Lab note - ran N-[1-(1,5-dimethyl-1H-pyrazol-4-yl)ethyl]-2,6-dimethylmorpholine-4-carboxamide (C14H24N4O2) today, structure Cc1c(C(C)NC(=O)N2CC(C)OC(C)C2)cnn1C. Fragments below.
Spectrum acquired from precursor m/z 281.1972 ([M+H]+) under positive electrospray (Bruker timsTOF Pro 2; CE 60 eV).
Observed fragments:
Abundant (above 30% of base peak): 97.076	123.092	70.029 | Less abundant (5-30%): 82.065	67.042	80.049	95.061	166.099	108.068	81.057	107.060	122.073
Ion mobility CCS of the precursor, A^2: 176.6
